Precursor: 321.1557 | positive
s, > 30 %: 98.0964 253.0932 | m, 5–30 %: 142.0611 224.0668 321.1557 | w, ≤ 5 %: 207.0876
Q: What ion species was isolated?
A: [M+H]+
Q: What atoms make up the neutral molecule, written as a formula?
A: C15H20N4O4
Q: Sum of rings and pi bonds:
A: 8
Q: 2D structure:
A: O=C(O)Cn1cc(NC(=O)C2CC(=O)N(C3CCCC3)C2)cn1
Q: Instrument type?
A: Orbitrap ID-X
Q: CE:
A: 20% (normalized)
